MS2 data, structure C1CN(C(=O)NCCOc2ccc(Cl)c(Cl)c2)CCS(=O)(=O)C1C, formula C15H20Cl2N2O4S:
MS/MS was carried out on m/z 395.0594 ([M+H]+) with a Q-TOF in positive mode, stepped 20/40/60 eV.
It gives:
large: m/z 164.0748 [C6H14NO2S+]
medium: m/z 104.0169 [C3H6NOS+], 122.0278 [C3H8NO2S+]
small: m/z 135.0484 [C5H11O2S+], 190.0542 [C7H12NO3S+], 395.0603 [C15H21Cl2N2O4S+]
Collision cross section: 186.3
